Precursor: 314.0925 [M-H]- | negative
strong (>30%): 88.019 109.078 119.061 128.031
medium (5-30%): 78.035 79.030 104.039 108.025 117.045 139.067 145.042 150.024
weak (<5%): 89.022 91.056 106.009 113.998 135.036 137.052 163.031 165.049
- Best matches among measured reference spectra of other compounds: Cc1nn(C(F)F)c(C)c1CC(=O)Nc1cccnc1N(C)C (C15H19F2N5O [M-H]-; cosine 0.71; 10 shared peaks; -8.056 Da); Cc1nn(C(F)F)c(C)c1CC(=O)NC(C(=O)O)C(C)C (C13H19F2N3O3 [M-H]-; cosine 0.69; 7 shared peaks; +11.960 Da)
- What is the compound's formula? C14H13F4N3O
- Which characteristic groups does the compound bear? amide; benzene ring; pyrazole; aryl fluoride
- Molecular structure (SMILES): c1c(NC(=O)Cc2c(C)nn(C(F)F)c2C)ccc(F)c1F
- Instrument: Bruker timsTOF Pro 2
- Which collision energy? 60 eV
- CCS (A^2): 168.2
